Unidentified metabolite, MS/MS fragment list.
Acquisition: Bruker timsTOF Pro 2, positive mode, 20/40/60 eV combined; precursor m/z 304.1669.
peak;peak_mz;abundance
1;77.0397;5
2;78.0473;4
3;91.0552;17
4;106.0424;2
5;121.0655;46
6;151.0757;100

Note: [M+H]+ assumed; M = 304.1669 - 1.0073 = 303.1596 Da.
How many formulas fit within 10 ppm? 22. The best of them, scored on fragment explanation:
C13H22FN3O4 +0.6 ppm, 100%
C14H26NO4P -1.1 ppm, 100%
C9H21N9OS +2.1 ppm, 100%
C16H21N3O3 +4.4 ppm, 100%
Coverage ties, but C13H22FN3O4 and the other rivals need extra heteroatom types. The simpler C16H21N3O3 is right (+4.4 ppm; RDBE 8).
Assigned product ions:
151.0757 C9H11O2+, loss of C7H11N3O
121.0655 C8H9O+, loss of C8H13N3O2; methoxybenzyl
91.0552 C7H7+, loss of C9H15N3O3; benzyl/tropylium
78.0473 C6H6+, loss of C10H16N3O3
77.0397 C6H5+, loss of C10H17N3O3; phenyl
Correct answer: COc1ccc(CN2CCC(c3nc(C)no3)C2)c(OC)c1 with formula C16H21N3O3
